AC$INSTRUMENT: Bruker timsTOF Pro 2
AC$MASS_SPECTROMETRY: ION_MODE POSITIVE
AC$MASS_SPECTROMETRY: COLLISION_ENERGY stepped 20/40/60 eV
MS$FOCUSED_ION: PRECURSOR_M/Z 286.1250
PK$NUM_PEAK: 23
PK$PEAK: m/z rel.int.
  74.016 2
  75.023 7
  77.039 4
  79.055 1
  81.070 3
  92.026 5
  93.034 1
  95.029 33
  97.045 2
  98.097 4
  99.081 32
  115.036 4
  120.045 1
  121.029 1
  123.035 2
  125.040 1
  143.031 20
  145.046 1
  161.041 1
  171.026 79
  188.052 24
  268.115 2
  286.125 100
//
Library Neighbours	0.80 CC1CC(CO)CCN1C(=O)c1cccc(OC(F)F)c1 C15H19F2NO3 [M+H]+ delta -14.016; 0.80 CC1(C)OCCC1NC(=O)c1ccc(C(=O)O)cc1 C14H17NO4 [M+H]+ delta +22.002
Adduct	[M+H]+
Formula	C14H17F2NO3
Precursor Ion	C14H18F2NO3+
Groups	amide, benzene ring
Smiles	CC1OCCC1(C)NC(=O)c1cccc(OC(F)F)c1
